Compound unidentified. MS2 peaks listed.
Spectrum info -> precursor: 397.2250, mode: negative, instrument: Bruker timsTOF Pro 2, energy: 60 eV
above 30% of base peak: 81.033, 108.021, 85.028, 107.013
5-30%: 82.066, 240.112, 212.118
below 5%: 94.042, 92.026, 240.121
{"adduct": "[M-H]-", "formula": "C22H30N4O3", "smiles": "CC1CN(C(=O)Nc2ccnn2Cc2ccc(C(C)C)cc2)CC2(CCOC2)O1"}
